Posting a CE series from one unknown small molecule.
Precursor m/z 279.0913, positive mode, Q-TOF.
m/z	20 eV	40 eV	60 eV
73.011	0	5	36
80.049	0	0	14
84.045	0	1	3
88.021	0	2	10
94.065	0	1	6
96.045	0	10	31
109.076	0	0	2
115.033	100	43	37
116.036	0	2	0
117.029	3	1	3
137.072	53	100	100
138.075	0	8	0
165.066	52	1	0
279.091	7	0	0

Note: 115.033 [C4H7N2S+] is the top peak at low CE, replaced by 137.072 [C7H9N2O+] once the energy is high.
ADDUCT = [M+H]+
FRAGMENTS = 165.066 C8H9N2O2+; 137.072 C7H9N2O+; 115.033 C4H7N2S+
FORMULA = C12H14N4O2S
SMILES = s1c(C)cnc1NC(=O)Cc1c(C)nc(C)[nH]c1=O
